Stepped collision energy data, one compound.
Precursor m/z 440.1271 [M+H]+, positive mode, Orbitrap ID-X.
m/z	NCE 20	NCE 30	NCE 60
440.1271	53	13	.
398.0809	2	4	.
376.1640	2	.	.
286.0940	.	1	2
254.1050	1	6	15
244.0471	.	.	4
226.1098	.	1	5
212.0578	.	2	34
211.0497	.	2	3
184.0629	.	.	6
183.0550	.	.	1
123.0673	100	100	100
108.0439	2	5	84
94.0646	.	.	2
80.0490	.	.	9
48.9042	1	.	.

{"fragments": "123.0673 C7H9NO+, 108.0439 C6H6NO+", "formula": "C22H21N3O5S", "smiles": "CCCN1C(=O)c2cc(S(=O)(=O)Nc3ccccc3OC)ccc2Oc2cccnc21"}
